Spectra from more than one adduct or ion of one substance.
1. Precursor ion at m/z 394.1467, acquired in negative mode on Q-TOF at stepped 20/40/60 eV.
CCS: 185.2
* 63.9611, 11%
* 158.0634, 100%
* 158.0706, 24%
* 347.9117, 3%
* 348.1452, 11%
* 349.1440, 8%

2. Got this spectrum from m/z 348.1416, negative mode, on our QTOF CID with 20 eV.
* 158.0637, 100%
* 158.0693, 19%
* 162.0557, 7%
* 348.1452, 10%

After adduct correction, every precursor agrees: 349.1485 from 394.1467 as [M+HCOO]-; 349.1489 from 348.1416 as [M-H]-.
Question: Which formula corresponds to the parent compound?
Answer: C14H27N3O3S2
Question: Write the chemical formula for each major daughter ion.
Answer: from the [M-H]- precursor, 158.0637 C7H12NOS-
Question: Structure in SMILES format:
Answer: CC1CCCN(S(=O)(=O)N2CSCC2C(=O)NC(C)(C)C)C1
